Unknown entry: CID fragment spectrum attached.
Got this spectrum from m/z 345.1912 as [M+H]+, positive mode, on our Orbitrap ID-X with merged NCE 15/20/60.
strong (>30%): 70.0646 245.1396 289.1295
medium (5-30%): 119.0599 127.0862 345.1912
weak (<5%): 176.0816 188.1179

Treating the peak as [M+H]+ leaves a neutral of 345.1912 - 1.0073 = 344.1839 Da.
At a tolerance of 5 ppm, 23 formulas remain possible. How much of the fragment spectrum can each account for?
C10H28N6O5S -0.8 ppm, 86%
C18H24N4O3 -2.7 ppm, 100%
C9H26FN8O3P -3.0 ppm, 91%
C18H24N4O3 explains the most fragment signal, so it is taken as the formula (-2.7 ppm, 9 rings plus double bonds).
Diagnostic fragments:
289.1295 C14H17N4O3+, loss of butene (C4H8)
245.1396 C13H17N4O+, loss of C5H8O2 (Boc group as isobutene + CO2)
188.1179 C11H14N3+, loss of C7H11NO3
127.0862 C6H11N2O+, loss of C12H14N2O2
119.0599 C7H7N2+, loss of C11H18N2O3
70.0646 C4H8N+, loss of C14H17N3O3; pyrrolinium (proline/pyrrolidine immonium)
Putative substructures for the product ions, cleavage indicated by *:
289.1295 *OC(=O)NCC(=O)N1CCC(n2cnc3ccccc32)C1
245.1396 *NCC(=O)N1CCC(n2cnc3ccccc32)C1
188.1179 *N1CCC(n2cnc3ccccc32)C1
127.0862 *NCC(=O)N1CCC(*)C1
The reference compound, CC(C)(C)OC(=O)NCC(=O)N1CCC(n2cnc3ccccc32)C1, has the formula C18H24N4O3.
